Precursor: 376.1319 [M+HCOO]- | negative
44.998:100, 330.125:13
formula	C17H18FN3O3
precursor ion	C18H19FN3O5-
smiles	Fc1ccc(-c2cc(CC(=O)N3CCN(C(C)=O)CC3)no2)cc1
instrument	Orbitrap ID-X
collision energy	NCE 15
